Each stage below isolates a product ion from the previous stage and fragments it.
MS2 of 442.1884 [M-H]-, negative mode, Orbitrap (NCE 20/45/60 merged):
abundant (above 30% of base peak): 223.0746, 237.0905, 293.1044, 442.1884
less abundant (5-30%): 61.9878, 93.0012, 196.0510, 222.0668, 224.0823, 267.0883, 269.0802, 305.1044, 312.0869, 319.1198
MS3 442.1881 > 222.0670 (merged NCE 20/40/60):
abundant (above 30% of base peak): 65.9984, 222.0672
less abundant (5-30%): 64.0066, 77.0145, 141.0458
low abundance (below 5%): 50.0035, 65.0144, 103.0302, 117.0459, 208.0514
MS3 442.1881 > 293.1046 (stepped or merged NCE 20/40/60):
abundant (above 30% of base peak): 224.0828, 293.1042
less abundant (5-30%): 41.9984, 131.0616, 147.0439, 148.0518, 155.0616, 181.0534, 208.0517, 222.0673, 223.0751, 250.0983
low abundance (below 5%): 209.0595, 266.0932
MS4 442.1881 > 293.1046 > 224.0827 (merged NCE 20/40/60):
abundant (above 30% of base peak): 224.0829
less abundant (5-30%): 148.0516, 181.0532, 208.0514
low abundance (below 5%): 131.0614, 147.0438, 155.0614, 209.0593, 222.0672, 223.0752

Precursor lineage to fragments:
C25H24N5O3- -(C12H16N2O2)-> C13H8N3O-
C25H24N5O3- -(C9H11NO)-> C16H13N4O2- -(C3H3NO)-> C13H10N3O-
1. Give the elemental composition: C25H25N5O3
2. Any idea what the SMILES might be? COc1ccccc1N1CCN(C(=O)c2c[nH]c3c(c(C)nn3-c3ccccc3)c2=O)CC1
